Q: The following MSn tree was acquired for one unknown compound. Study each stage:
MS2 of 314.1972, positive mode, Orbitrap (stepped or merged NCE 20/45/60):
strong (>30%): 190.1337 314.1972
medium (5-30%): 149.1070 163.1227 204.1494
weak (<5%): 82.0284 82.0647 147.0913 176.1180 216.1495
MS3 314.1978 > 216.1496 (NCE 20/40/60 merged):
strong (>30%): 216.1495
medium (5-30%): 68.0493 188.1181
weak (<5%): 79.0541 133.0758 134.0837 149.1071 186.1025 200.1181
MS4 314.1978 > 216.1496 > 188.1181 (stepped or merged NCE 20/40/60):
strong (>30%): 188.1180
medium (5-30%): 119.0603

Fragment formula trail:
C17H24N5O+ -(C4H6N2O)-> C13H18N3+ -(C2H4)-> C11H14N3+
What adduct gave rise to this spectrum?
[M+H]+
Formula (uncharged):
C17H23N5O
Deduced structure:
Cc1nc(C2CC2)nc(N2CCN(Cc3cocn3)CC2)c1C
Which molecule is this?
2-cyclopropyl-4,5-dimethyl-6-{4-[(1,3-oxazol-4-yl)methyl]piperazin-1-yl}pyrimidine
